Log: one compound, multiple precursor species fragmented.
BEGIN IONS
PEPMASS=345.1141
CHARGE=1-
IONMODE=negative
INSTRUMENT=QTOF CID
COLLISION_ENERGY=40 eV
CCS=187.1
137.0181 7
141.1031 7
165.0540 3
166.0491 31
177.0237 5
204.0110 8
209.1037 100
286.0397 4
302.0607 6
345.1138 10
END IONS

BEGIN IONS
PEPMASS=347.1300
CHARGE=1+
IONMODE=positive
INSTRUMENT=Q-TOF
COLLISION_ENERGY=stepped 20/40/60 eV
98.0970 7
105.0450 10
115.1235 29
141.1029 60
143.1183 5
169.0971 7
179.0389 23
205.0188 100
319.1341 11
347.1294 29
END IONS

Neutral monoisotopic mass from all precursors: 346.1214 from 345.1141 as [M-H]-; 346.1227 from 347.1300 as [M+H]+.
formula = C15H18N6O2S
fragments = from the [M-H]- precursor, 302.0607 C12H10N6O2S-, 286.0397 C12H8N5O2S-, 177.0237 C7H5N4S-, 141.1031 C7H13N2O-
smiles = CC(C)C1C(=O)NCCN1C(=O)Nc1nnc(-c2ccccn2)s1
